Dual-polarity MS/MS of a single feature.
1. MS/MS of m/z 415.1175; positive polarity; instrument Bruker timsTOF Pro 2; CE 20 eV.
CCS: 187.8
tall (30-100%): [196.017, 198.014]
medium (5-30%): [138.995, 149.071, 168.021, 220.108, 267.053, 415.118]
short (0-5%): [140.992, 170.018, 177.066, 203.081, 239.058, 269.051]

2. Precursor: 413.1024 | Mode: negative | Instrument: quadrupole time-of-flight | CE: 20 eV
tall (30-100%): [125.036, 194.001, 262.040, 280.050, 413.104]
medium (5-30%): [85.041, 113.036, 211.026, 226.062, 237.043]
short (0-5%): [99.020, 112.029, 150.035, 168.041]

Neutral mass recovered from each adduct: 414.1102 from 415.1175 as [M+H]+; 414.1097 from 413.1024 as [M-H]-.
{"formula": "C20H19ClN4O4", "fragments": "from the [M-H]- precursor, 237.043 C11H10ClN2O2-, 226.062 C12H8N3O2-, 194.001 C9H5ClNO2-, 125.036 C5H5N2O2-, 85.041 C3H5N2O-", "smiles": "COc1ccccc1-c1noc(C(C)NC(=O)CNC(=O)c2ccccc2Cl)n1"}
